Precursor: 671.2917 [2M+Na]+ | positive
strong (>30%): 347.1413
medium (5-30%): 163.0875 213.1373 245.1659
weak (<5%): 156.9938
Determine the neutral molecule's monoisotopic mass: 324.1508
Suggest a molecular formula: C16H24N2O3S
SMILES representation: Cc1ccn(C(=O)C(C)S(C)(=O)=O)c(=NC2CCCCC2)c1
Which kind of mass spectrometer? Bruker timsTOF Pro 2
Energy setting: 20/40/60 eV combined
Collision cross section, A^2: 259.9
